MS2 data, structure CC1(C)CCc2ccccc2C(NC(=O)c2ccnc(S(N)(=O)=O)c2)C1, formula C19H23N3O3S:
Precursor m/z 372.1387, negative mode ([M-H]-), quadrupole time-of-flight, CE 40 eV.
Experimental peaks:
strong (>30%): 79.982 [H2NO2S-] 157.008 [C5H5N2O2S-]
medium (5-30%): 94.030 93.046 [C5H5N2-] 136.052 61.971 [NOS-]
weak (<5%): 186.129 [C13H16N-] 372.139 [C19H22N3O3S-] 200.012 [C6H6N3O3S-]
Collision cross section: 196.0
